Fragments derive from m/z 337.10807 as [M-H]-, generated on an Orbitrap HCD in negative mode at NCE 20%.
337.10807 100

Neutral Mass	338.1154
Formula	C20H18O5
Precursor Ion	C20H17O5-
